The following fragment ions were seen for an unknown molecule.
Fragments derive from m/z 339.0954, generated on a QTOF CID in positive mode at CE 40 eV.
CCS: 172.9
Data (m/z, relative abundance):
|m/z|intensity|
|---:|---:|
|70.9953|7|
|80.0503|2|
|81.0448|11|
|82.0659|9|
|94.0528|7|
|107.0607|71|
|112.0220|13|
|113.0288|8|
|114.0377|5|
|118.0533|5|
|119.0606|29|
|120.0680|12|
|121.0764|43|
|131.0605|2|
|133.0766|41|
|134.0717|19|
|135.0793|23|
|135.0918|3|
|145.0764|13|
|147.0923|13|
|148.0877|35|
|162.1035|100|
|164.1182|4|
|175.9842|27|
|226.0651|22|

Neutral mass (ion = [M+H]+): 339.0954 - 1.0073 = 338.0881 Da.
100 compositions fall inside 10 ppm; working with C14H18N4O2S2 (+3.0 ppm; RDBE 8).
Product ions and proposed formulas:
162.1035 C9H12N3+, loss of C5H7NO2S2
148.0877 C8H10N3+, loss of C6H9NO2S2
133.0766 C8H9N2+, loss of C6H10N2O2S2
121.0764 C7H9N2+, loss of C7H10N2O2S2
107.0607 C6H7N2+, loss of C8H12N2O2S2
Putative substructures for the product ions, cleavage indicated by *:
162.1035 *N1CCC(c2ncccn2)CC1
The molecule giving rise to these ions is Cc1nc(C)c(S(=O)(=O)N2CCC(c3ncccn3)CC2)s1 (C14H18N4O2S2).
